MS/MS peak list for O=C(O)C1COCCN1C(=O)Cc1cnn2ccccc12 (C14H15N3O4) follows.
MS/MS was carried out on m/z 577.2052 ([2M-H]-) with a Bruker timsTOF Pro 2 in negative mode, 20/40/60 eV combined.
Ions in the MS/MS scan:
M/Z | Abund
130.051 | 63.3
131.061 | 4.1
157.041 | 5.4
175.052 | 30.8
244.108 | 8.7
288.100 | 100.0
CCS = 222.4
